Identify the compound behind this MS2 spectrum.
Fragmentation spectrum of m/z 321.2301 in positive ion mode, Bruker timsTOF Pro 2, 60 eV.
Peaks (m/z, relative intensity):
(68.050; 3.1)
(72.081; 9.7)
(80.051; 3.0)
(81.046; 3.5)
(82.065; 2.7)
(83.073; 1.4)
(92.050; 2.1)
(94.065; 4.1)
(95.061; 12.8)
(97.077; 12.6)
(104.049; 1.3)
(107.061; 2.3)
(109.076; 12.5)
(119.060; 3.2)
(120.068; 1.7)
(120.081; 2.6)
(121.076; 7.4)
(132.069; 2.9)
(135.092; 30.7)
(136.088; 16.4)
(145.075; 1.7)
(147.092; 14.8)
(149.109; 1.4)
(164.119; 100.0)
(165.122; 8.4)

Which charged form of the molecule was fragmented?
[M+H]+
Neutral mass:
320.2212
Which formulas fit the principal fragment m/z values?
164.119 C9H14N3+; 147.092 C9H11N2+; 136.088 C7H10N3+; 135.092 C8H11N2+; 95.061 C5H7N2+
Going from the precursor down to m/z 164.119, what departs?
C8H15NO2
Suggest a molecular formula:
C17H28N4O2
RDBE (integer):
6
Functional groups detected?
amide, methoxy, tertiary amine, piperidine, pyrrolidine, pyrazole
Best-matching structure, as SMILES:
C1CC(c2[nH]ncc2CN2CCCC2)CN(C(=O)CCOC)C1
